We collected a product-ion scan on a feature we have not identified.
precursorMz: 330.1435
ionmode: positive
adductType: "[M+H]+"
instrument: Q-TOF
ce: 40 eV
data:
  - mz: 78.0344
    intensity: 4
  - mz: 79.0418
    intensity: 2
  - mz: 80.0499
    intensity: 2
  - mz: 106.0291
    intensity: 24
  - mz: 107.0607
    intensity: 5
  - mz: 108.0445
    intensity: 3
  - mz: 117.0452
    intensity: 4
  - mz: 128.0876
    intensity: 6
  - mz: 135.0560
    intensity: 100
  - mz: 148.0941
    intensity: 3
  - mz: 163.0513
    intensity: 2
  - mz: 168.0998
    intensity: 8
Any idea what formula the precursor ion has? C15H19F3N3O2+
Assignment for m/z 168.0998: C7H13F3N+
Anyone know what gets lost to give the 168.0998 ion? C8H6N2O2
What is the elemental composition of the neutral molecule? C15H18F3N3O2
Rings/DBs: 7
Which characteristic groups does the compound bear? amide, pyridine, pyrrolidine, trifluoromethyl
Predicted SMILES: CC1(C)C(C(F)(F)F)CCN1C(=O)CNC(=O)c1cccnc1
Name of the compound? N-{2-[2,2-dimethyl-3-(trifluoromethyl)pyrrolidin-1-yl]-2-oxoethyl}pyridine-3-carboxamide
